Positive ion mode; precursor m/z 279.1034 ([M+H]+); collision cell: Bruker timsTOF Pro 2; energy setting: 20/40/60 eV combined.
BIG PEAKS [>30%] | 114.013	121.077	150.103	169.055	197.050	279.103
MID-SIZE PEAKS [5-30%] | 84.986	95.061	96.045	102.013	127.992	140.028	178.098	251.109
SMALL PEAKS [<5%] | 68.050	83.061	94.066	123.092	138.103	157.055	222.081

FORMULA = C11H14N6OS
SMILES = Cc1cnn(C2CN(CC(=O)Nc3nncs3)C2)c1
